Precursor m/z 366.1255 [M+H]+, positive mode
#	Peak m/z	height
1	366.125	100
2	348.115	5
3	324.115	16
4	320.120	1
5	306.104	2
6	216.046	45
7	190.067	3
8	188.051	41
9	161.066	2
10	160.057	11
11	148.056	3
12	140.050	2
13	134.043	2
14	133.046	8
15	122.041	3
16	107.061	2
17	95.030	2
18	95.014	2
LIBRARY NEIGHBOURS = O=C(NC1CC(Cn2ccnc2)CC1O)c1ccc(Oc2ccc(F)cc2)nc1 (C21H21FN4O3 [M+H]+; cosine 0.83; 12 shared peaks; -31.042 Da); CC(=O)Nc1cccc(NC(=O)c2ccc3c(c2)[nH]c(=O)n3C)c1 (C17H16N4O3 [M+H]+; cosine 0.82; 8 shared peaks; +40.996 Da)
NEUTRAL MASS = 365.1176
CANDIDATE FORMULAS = C20H16FN3O3 (+1.8 ppm), C15H22F2NO5P (-5.9 ppm), C10H26ClFN5O2PS (-9.6 ppm); 106 CHNOPSFCl formulas within 10 ppm
FORMULA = C20H16FN3O3
NEUTRAL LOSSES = H2O (water) to 348.115; C2H2O (ketene) to 324.115
SMILES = c1cc(NC(C)=O)ccc1NC(=O)c1ccc(=O)n(-c2cccc(F)c2)c1
INSTRUMENT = Bruker timsTOF Pro 2
COLLISION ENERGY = stepped 20/40/60 eV
CCS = 181.4
